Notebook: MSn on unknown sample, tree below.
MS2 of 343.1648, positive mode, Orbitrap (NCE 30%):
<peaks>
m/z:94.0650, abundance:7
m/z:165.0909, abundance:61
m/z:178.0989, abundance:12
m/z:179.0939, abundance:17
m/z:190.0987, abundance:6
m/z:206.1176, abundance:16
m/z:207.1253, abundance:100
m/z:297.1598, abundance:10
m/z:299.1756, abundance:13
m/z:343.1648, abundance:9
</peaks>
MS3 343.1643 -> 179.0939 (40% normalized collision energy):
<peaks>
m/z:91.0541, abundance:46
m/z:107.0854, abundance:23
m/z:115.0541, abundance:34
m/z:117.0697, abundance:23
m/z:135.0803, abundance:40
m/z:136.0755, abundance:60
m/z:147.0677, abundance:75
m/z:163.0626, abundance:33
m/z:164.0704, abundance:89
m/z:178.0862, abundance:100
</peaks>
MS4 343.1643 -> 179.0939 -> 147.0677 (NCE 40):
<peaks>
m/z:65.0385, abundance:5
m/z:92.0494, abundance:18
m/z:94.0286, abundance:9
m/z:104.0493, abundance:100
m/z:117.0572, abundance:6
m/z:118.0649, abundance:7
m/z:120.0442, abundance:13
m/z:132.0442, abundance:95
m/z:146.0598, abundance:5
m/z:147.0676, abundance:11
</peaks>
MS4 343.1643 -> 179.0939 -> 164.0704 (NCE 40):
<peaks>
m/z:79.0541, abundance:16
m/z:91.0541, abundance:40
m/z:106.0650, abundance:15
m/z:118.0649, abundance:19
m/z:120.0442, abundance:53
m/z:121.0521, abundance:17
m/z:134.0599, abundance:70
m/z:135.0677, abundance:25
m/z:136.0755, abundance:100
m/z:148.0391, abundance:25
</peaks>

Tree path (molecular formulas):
C19H23N2O4+ -(C9H10NO2)-> C10H13NO2+ -(CH4O)-> C9H9NO+
C19H23N2O4+ -(C9H10NO2)-> C10H13NO2+ -(CH3)-> C9H10NO2+
1. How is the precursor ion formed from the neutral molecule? [M+H]+
2. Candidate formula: C19H22N2O4
3. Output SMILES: COc1cc2c(cc1OC)CCN(C(C(=O)O)c1cccnc1)CC2
